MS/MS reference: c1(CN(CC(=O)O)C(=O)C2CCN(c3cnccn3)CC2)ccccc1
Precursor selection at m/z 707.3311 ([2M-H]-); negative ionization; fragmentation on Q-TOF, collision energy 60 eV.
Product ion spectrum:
ProductMz = 91.055 94.041 118.066 146.061 162.103 164.072 184.113 186.093 188.082 190.098 202.124 204.114 217.109 252.151 291.162 309.173 353.162
abundance = 6 63 7 19 16 61 13 5 34 4 6 55 15 16 6 100 33
